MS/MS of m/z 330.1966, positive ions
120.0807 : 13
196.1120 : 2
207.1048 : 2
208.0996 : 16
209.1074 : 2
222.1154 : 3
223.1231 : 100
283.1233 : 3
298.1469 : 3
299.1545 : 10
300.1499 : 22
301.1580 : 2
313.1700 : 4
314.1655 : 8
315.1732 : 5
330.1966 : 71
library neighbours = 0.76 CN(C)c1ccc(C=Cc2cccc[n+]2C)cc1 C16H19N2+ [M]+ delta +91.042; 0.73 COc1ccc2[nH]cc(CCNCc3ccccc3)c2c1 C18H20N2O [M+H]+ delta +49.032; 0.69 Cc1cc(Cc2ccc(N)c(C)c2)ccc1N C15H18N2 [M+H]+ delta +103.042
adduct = [M+H]+
neutral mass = 329.1892
formula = C22H23N3
class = Benzenoids / Benzene and substituted derivatives
smiles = CC1=CC(=C(c2ccc(N)c(C)c2)c2ccc(N)c(C)c2)C=CC1=N
name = new fuchsin free base
instrument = Orbitrap ID-X
collision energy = NCE 60
